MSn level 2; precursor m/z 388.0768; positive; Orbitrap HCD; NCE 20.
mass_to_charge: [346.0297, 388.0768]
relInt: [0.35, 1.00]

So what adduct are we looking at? [M+H]+. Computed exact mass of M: 387.0695. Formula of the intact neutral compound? C17H18BrN5O. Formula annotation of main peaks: 346.0297 C14H13BrN5O+. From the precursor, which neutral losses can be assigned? C3H6 (propene) to 346.0297. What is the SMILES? Cc1nc(-c2cn3c(n2)-c2ccc(Br)cc2OCC3)n(C(C)C)n1.
